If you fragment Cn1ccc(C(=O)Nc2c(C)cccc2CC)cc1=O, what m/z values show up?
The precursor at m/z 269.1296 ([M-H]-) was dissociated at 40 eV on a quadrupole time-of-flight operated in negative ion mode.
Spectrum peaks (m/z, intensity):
| m/z | rel. int. | label |
| :-: | :-: | :-: |
| 80.051 | 80 | C5H6N- |
| 108.046 | 100 | C6H6NO- |
| 145.053 | 17 | C9H7NO- |
| 160.079 | 9 | C10H10NO- |
| 251.120 | 2 | C16H15N2O- |
